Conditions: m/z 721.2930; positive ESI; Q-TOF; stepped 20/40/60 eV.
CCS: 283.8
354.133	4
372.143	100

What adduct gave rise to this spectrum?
[2M+Na]+
Deduce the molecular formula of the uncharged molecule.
C18H23NO6
functional_groups:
carboxylic acid; amide; alcohol; benzene ring; piperidine
Please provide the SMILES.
O=C(c1ccc(OC2CCOCC2)cc1)N1CCC(O)(C(=O)O)CC1
Structure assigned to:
4-hydroxy-1-[4-(oxan-4-yloxy)benzoyl]piperidine-4-carboxylic acid
